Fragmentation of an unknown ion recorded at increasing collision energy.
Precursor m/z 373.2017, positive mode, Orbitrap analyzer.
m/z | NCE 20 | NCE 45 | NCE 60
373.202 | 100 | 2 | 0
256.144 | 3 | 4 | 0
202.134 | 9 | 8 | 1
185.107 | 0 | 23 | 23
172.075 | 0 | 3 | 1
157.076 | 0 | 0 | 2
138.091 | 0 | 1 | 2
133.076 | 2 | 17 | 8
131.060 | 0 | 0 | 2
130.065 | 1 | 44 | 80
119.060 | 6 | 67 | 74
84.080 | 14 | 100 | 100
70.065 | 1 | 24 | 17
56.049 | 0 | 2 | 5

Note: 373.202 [C23H25N4O+] is the top peak at low CE, replaced by 84.080 [C5H10N+] once the energy is high.
ADDUCT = [M+H]+
FRAGMENTS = 185.107 C12H13N2+; 133.076 C8H9N2+; 130.065 C9H8N+; 119.060 C7H7N2+; 84.080 C5H10N+; 70.065 C4H8N+
FORMULA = C23H24N4O
SMILES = O=C(CCn1ccc2ccccc21)N1CCCCC1c1nc2ccccc2[nH]1
NAME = 1-[2-(1H-benzimidazol-2-yl)piperidin-1-yl]-3-(1H-indol-1-yl)propan-1-one
